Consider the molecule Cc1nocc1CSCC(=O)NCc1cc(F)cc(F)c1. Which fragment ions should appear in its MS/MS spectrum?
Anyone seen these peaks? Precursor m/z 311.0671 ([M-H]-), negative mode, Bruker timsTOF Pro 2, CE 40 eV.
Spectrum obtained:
idx | mass | RA | assignment
1 | 93.014 | 21.1 | C6H2F-
2 | 109.016 | 10.0 | 
3 | 113.021 | 100.0 | C6H3F2-
4 | 138.016 | 14.0 | 
5 | 155.032 | 9.3 | C8H5F2O-
6 | 184.058 | 15.8 | C9H8F2NO-
7 | 216.031 | 12.8 | C9H8F2NOS-
8 | 236.053 | 13.8 | 
